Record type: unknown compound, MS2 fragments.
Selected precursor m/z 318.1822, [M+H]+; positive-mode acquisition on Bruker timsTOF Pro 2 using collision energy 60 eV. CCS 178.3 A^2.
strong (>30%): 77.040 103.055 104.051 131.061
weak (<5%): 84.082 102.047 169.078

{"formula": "C17H23N3O3", "smiles": "COCC1CN(C(=O)Cn2ncc3ccccc32)CC(C)(C)O1"}
